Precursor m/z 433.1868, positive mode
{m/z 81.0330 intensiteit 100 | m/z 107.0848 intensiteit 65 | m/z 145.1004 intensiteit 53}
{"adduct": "[M+H]+", "neutral_mass": "432.1784", "candidate_formulas": "C20H28F3N2O3P (+1.3 ppm), C23H28O8 (+2.6 ppm), C17H30F2O10 (-2.7 ppm), C17H21FN10O3 (+3.0 ppm), C17H21F5N8 (-3.3 ppm); 83 CHNOPSFCl formulas within 5 ppm", "formula": "C23H28O8", "precursor_ion": "C23H29O8+", "fragments": "81.0330 C5H5O+", "np_class": "Terpenoids > Diterpenoids > Spongiane diterpenoids", "groups": "ester, lactone, ketone, methoxy, furan", "name": "Salvinorin A", "smiles": "C1(OC(C)=O)CC(C(=O)OC)C2(C)CCC3C(=O)OC(c4ccoc4)CC3(C)C2C1=O", "main_family": "Lamiaceae", "instrument": "Orbitrap ID-X", "collision_energy": "NCE 60%"}
